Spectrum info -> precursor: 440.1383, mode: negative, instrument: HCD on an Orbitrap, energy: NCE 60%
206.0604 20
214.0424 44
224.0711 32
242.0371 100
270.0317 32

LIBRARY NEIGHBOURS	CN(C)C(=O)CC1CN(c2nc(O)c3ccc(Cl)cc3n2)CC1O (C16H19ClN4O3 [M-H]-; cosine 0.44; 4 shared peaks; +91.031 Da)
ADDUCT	[M-H]-
FORMULA	C23H24ClN3O4
RDBE	13
SMILES	O=C1C(=O)N(CCCN2CCOCC2)C(c2cccnc2)C1=C(O)c1ccc(Cl)cc1
